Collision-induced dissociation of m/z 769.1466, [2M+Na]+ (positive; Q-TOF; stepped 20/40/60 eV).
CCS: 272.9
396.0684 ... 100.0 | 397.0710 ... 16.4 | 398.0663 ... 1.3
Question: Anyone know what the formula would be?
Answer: C19H16FNO4S
Question: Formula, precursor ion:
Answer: C38H32F2N2NaO8S2+
Question: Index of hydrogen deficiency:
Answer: 12
